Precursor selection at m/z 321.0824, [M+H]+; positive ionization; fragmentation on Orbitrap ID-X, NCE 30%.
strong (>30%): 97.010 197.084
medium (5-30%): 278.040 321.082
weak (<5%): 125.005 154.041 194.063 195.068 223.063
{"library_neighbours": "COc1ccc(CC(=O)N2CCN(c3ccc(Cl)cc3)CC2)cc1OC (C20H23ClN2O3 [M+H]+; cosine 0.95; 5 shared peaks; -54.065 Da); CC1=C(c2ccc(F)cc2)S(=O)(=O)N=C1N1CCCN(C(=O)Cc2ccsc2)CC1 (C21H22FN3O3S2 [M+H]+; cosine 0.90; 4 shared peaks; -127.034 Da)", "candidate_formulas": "C10H16ClF3N2O4 (+0.2 ppm), C16H17ClN2OS (+0.3 ppm), C15H17N2O2PS (+0.9 ppm); 36 CHNOPSFCl formulas within 5 ppm", "formula": "C16H17ClN2OS", "name": "1-(3-chlorophenyl)-4-(2-thienylacetyl)piperazine", "smiles": "O=C(Cc1cccs1)N1CCN(c2cccc(Cl)c2)CC1"}
